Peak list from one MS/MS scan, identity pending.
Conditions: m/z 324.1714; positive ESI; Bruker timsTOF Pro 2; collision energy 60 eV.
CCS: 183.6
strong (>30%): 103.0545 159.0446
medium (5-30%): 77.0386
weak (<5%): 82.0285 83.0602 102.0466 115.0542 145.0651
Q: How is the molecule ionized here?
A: [M+H]+
Q: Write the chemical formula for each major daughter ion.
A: 159.0446 C10H7O2+; 103.0545 C8H7+; 77.0386 C6H5+
Q: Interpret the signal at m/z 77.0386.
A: C6H5+
Q: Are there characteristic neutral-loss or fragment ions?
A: 77.0386 = phenyl
Q: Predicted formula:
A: C19H21N3O2
Q: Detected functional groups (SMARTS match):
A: amide, benzene ring, piperidine, furan, imidazole
Q: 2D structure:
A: Cc1ccc2oc(C(=O)N3CCCC(n4ccnc4C)C3)cc2c1
